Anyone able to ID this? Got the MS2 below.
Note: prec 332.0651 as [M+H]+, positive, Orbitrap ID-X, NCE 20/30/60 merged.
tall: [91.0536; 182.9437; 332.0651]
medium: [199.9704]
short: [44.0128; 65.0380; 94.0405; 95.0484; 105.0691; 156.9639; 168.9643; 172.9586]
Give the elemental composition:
C17H18BrNO
Enter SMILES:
c1ccccc1CCCCNC(=O)c1cccc(Br)c1
